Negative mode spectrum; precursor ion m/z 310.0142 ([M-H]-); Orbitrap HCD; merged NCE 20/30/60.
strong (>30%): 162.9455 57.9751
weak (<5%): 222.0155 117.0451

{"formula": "C12H13N3OS3", "precursor_ion": "C12H12N3OS3-", "name": "3-{[3-(methylsulfanyl)-1,2,4-thiadiazol-5-yl]sulfanyl}-N-phenylpropanamide", "smiles": "CSc1nsc(SCCC(=O)Nc2ccccc2)n1"}
